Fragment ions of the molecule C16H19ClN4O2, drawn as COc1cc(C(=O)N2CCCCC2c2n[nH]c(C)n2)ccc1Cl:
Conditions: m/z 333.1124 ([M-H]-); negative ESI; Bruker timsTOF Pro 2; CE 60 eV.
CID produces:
{"mzs": [95.0492, 96.0566, 121.0651, 125.9879, 132.0566, 146.0249, 148.0883, 182.0014],
 "intensities": [45.7, 27.8, 25.2, 36.7, 100.0, 33.7, 72.2, 37.7],
 "assignment": ["C6H7O-", "C4H6N3-", "", "", "C7H6N3-", "C8H4NO2-", "C8H10N3-", "C8H5ClNO2-"]}
CCS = 178.4
